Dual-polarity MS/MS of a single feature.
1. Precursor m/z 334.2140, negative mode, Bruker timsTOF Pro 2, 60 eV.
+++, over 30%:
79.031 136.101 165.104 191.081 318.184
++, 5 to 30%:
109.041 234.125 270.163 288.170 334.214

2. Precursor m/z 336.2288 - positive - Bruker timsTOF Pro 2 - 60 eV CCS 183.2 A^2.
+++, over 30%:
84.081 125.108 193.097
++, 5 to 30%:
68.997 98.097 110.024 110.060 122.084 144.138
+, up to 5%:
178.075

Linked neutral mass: 335.2213 from 334.2140 as [M-H]-; 335.2215 from 336.2288 as [M+H]+
- What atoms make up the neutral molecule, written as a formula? C18H29N3O3
- Which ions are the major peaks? from the [M-H]- precursor, 318.184 C17H24N3O3-; 191.081 C10H11N2O2-; 165.104 C9H13N2O-; 136.101 C8H12N2-; 79.031 C4H3N2-
- Enter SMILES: CCOCC1CCCN(C(=O)c2c(C)nc(C(C)(C)C)[nH]c2=O)C1
